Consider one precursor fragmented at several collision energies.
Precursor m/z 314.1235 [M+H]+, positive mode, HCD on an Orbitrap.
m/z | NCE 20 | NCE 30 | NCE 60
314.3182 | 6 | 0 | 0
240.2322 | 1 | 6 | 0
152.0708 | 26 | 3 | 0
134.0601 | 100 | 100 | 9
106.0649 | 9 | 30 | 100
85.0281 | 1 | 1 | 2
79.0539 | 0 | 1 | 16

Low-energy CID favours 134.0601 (C8H8NO+), whereas high-energy CID favours 106.0649 (C7H8N+).
Q: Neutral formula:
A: C14H19NO7
Q: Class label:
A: Lipids and lipid-like molecules > Fatty Acyls > Fatty acyl glycosides
Q: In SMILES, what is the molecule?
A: NC(=O)C(OC1OC(CO)C(O)C(O)C1O)c1ccccc1
Q: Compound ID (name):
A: (2R)-2-phenyl-2-[(2S,3R,4S,5S,6R)-3,4,5-trihydroxy-6-(hydroxymethyl)oxan-2-yl]oxyacetamide
